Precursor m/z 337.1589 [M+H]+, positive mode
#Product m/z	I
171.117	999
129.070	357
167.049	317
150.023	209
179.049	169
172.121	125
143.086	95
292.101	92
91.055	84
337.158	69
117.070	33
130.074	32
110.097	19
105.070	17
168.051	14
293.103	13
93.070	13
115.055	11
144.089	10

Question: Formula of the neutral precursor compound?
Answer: C17H24N2O3S
Question: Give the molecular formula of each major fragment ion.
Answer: 292.101 C15H18NO3S+; 171.117 C13H15+; 167.049 C12H7O+; 150.023 C4H8NO3S+; 143.086 C11H11+; 129.070 C10H9+; 117.070 C9H9+; 91.055 C7H7+
Question: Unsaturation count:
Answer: 7
Question: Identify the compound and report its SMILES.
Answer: CN(C)S(=O)(=O)CC(=O)N1CC2CCCCC21c1ccccc1
Question: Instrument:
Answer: Bruker timsTOF Pro 2
Question: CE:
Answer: 20 eV
Question: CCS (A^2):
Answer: 174.0
